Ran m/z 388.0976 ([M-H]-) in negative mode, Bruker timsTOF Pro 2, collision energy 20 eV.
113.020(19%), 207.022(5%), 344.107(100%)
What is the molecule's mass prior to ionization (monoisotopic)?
389.1045
Formula:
C18H19N3O5S
Write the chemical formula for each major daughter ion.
344.107 C17H18N3O3S-, 207.022 C9H7N2O2S-
Write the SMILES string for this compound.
COc1ccc(C)cc1N1CC(C(=O)NCc2nc(C(=O)O)cs2)CC1=O
